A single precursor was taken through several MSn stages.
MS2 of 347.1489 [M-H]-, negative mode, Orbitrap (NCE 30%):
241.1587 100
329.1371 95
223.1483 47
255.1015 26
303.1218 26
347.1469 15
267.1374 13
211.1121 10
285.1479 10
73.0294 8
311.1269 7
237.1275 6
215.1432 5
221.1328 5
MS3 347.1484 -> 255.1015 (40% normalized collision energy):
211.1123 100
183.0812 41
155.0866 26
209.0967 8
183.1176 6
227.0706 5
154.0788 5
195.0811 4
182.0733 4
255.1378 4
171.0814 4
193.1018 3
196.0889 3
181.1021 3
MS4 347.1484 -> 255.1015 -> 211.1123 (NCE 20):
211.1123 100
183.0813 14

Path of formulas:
C19H23O6- -(C3H8O3)-> C16H15O3- -(CO2)-> C15H15O-
- Proposed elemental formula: C19H24O6
- Natural-product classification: Terpenoids; Diterpenoids; Gibberellins
- Assigned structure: C=C1CC23CC1CCC2C12OC(=O)C(C)(C(O)CC1O)C2C3C(=O)O
- Compound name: Gibberellin A54
